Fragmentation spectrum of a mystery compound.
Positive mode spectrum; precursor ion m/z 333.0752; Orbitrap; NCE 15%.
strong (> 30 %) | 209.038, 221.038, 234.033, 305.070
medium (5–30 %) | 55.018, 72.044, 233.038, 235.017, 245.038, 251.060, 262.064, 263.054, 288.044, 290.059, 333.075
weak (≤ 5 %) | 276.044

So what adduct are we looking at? [M+H]+
What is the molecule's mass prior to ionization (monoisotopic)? 332.0692
Propose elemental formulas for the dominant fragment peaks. 245.038 C12H9N2O2S+, 235.017 C10H7N2O3S+, 221.038 C10H9N2O2S+, 209.038 C9H9N2O2S+, 72.044 C3H6NO+
Identify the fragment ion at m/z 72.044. C3H6NO+
MolecularFormula: C13H12N6O3S
How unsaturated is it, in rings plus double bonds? 11
Which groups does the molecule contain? ester; amide; methoxy; benzene ring; thiazole
Inferred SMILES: n1(CCC(=O)Nc2nc3ccc(C(=O)OC)cc3s2)cnnn1
